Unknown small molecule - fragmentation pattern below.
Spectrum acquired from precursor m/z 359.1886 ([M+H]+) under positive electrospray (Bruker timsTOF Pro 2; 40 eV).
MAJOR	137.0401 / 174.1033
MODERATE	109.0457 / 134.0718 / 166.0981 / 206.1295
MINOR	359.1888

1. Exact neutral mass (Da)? 358.1805
2. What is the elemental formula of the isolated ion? C19H24FN4O2+
3. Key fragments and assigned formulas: 137.0401 C8H6FO+; 134.0718 C7H8N3+; 109.0457 C7H6F+
4. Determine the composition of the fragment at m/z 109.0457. C7H6F+
5. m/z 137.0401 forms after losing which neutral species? C11H18N4O
6. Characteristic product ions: 109.0457 = fluorobenzyl
7. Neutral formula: C19H23FN4O2
8. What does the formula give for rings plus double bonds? 10
9. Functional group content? amide; methoxy; aniline nitrogen; benzene ring; pyrrolidine; pyrimidine; aryl fluoride
10. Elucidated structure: COC1CC(CNC(=O)c2cccc(F)c2C)N(c2cc(C)ncn2)C1
11. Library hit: 3-fluoro-N-{[(2S,4S)-4-methoxy-1-(6-methylpyrimidin-4-yl)pyrrolidin-2-yl]methyl}-2-methylbenzamide
